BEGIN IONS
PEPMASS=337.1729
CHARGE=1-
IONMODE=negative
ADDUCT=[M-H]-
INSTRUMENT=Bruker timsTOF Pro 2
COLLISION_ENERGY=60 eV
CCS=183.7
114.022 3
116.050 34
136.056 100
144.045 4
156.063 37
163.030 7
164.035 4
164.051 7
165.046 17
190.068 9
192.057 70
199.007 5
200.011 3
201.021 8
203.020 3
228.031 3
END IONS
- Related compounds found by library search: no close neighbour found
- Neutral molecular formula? C18H24F2N2O2
- Fragment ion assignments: 156.063 C8H8F2N-; 144.045 C9H6NO-; 136.056 C8H7FN-; 116.050 C8H6N-
- Substructure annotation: amide, tertiary amine, benzene ring, morpholine
- Identify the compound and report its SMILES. C1COCC(C(=O)Nc2cccc(C(C)(F)F)c2)N1CC1CCC1
- So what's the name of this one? 4-(cyclobutylmethyl)-N-[3-(1,1-difluoroethyl)phenyl]morpholine-3-carboxamide
